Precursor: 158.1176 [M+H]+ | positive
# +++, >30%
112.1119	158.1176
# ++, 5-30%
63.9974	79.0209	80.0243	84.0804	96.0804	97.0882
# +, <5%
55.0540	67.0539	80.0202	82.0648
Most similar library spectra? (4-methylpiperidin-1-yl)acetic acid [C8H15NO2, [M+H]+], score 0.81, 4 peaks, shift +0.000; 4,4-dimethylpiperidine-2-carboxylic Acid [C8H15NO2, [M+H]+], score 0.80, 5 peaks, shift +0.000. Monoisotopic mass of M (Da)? 157.1103. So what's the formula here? C8H15NO2. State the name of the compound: 3,3-dimethylpiperidine-2-carboxylic Acid. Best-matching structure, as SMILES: CC1(C)CCCNC1C(=O)O. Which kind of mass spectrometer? Orbitrap ID-X. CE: NCE 20/30/60 merged.
